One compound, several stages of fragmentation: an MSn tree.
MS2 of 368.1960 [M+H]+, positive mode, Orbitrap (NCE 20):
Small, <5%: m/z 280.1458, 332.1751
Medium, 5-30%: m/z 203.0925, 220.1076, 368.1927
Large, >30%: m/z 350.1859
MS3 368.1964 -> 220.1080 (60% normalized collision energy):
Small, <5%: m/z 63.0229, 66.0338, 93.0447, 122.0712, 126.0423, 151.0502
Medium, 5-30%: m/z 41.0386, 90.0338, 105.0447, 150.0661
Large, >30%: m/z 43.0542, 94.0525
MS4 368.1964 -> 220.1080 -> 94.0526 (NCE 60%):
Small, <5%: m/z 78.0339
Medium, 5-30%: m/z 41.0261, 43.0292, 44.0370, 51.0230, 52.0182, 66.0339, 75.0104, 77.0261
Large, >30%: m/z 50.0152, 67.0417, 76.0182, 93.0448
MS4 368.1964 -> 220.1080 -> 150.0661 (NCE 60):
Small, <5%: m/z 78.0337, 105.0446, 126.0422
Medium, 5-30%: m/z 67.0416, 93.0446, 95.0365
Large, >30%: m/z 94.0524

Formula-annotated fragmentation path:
C21H26N3O3+ -(C10H12O)-> C11H14N3O2+ -(C6H8NO2)-> C5H6N2+
C21H26N3O3+ -(C10H12O)-> C11H14N3O2+ -(C4H6O)-> C7H8N3O+
{"formula": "C21H25N3O3", "smiles": "CC(C)C(=O)Nc1cc(C(=O)N2CCC(O)(c3ccccc3)CC2)ccn1"}
